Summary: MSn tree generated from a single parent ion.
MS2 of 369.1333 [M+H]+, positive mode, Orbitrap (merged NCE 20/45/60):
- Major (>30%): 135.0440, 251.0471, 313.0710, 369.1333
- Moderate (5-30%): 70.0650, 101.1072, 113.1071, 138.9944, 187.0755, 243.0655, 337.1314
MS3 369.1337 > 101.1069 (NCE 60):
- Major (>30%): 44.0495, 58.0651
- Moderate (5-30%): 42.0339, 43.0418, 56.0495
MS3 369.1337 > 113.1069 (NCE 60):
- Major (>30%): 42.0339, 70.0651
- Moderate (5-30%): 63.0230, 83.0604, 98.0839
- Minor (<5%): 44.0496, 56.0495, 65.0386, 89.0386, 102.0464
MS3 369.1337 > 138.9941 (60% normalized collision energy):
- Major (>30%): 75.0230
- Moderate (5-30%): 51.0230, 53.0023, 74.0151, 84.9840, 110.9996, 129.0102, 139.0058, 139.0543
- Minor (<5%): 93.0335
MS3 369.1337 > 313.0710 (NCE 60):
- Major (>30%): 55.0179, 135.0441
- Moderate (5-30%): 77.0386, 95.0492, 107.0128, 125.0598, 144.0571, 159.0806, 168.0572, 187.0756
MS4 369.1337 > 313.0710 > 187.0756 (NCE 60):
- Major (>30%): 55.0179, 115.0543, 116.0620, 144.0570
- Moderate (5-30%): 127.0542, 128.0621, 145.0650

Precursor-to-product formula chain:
C21H21O6+ -(C4H8)-> C17H13O6+
Formula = C21H20O6
Np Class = Shikimates and Phenylpropanoids / Flavonoids
Smiles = COc1ccc(-c2oc3c(CC=C(C)C)c(O)cc(O)c3c(=O)c2O)cc1
Name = Icaritin
